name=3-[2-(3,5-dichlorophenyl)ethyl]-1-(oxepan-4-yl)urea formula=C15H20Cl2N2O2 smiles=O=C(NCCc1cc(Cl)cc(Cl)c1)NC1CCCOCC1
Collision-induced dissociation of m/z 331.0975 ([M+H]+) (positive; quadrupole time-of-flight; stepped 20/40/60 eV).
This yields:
+++ (>30%): [81.071 [C6H9+]; 99.081 [C6H11O+]; 116.108 [C6H14NO+]]
++ (5-30%): [79.055 [C6H7+]; 137.016 [C8H6Cl+]; 172.993 [C8H7Cl2+]; 190.020 [C8H10Cl2N+]; 233.026 [C9H11Cl2N2O+]; 331.098 [C15H21Cl2N2O2+]]
+ (<5%): [102.047 [C8H6+]; 138.025 [C8H7Cl+]]
